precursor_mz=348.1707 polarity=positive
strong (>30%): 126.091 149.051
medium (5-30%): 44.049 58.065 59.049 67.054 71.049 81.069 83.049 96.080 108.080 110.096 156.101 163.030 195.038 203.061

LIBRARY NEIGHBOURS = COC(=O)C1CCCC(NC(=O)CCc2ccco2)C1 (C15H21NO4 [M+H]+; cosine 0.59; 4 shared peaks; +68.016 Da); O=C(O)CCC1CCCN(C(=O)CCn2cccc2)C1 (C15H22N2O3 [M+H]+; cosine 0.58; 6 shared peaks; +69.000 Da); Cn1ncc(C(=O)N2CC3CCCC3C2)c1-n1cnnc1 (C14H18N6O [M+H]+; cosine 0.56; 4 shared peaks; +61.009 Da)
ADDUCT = [M+H]+
CANDIDATE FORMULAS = C12H23FN7O2P (-0.2 ppm), C11H19F2N9O2 (+1.3 ppm), C18H22FN3O3 (-3.2 ppm), C12H27ClFN3O5 (+3.2 ppm), C10H24ClF2N7O2 (-4.0 ppm); 23 CHNOPSFCl formulas within 5 ppm
FORMULA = C18H22FN3O3
FRAGMENTS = 149.051 C8H6FN2+, 126.091 C7H12NO+, 110.096 C7H12N+, 96.080 C6H10N+, 81.069 C6H9+, 71.049 C4H7O+, 59.049 C3H7O+, 58.065 C3H8N+
SMILES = CCOCC(=O)N1CCCC(Cc2nc(-c3ccccc3F)no2)C1
INSTRUMENT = Orbitrap ID-X
COLLISION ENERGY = NCE 60%
